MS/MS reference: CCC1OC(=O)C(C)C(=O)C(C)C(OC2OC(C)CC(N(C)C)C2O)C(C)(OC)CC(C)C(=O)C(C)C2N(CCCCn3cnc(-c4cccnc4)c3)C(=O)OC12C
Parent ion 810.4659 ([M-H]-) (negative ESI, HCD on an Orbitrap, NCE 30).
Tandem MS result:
635.344[1.000] C35H47N4O7-;155.107[0.859];153.092[0.777];85.029[0.587] C4H5O2-;297.169[0.545];453.248[0.513] C24H37O8-;144.056[0.483] C8H6N3-;303.158[0.411];
123.081[0.312]
